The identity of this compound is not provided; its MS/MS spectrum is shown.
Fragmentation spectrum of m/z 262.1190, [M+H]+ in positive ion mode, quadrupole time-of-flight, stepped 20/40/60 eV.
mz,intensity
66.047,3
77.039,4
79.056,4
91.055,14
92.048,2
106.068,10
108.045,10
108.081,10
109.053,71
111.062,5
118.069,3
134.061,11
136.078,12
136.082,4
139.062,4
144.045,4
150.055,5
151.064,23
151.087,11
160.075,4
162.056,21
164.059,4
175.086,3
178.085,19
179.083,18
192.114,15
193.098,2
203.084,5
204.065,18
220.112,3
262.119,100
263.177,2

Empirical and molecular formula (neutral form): C13H15N3O3. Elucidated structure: CC(=O)Nc1ccc(OC(C)c2nc(C)no2)cc1.
